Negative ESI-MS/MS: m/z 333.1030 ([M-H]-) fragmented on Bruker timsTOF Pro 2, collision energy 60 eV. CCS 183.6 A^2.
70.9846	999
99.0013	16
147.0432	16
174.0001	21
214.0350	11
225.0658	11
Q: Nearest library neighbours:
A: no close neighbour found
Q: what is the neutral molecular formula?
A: C15H18N4O3S
Q: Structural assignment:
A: COc1ccc(C2CCCN2C(=O)Nc2cnns2)c(OC)c1
